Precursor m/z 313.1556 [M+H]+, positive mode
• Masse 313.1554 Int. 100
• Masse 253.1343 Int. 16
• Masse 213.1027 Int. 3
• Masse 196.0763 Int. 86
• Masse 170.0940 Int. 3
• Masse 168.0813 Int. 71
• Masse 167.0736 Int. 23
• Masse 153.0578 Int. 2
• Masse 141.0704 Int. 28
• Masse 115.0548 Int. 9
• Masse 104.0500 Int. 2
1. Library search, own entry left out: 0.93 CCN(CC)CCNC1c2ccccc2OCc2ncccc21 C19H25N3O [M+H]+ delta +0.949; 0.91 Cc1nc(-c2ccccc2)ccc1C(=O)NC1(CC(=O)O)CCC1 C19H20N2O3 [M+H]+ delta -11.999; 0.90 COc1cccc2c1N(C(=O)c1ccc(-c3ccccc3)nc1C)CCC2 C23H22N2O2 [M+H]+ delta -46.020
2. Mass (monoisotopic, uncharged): 312.1474
3. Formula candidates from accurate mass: C18H20N2O3 (+3.0 ppm), C12H22F2N2O5 (-4.3 ppm), C11H17FN8O2 (+7.9 ppm), C11H25FN4OS2 (+9.4 ppm), C23H20O (-9.9 ppm); 36 CHNOPSFCl formulas within 10 ppm
4. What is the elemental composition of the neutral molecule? C18H20N2O3
5. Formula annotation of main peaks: 253.1343 C16H17N2O+; 196.0763 C13H10NO+; 168.0813 C12H10N+; 167.0736 C12H9N+
6. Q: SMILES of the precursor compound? c1cccc(-c2ccc(C(=O)NC(C)(C)C(=O)OC)c(C)n2)c1
7. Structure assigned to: methyl 2-methyl-2-[(2-methyl-6-phenylpyridin-3-yl)formamido]propanoate
8. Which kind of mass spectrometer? Bruker timsTOF Pro 2
9. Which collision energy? stepped 20/40/60 eV
10. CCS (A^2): 181.6
